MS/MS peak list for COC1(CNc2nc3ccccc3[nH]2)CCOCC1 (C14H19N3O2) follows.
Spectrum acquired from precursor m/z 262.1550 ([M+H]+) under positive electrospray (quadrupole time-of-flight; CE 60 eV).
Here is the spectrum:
	77.039  40
	92.050  62
	118.053  87
	119.060  43
	133.064  83
	134.072  100
	146.072  35
	184.088  35
CCS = 160.8
